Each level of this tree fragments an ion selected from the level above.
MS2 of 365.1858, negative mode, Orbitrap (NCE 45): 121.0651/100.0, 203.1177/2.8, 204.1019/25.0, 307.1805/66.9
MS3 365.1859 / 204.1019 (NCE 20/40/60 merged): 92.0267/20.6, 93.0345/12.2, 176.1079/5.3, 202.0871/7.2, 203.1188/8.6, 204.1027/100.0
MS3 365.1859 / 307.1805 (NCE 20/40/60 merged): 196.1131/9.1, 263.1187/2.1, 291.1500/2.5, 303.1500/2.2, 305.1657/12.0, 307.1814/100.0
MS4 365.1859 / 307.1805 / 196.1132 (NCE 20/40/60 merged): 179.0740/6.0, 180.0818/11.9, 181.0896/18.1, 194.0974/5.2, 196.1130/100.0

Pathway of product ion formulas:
C22H25N2O3-, minus C2H2O2 gives C20H23N2O-, minus C6H9NO gives C14H14N-
Question: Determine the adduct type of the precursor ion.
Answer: [M-H]-
Question: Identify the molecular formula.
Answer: C22H26N2O3
Question: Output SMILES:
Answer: CCc1cccc(OCC(=O)Nc2cccc(C(=O)N3CCCCC3)c2)c1
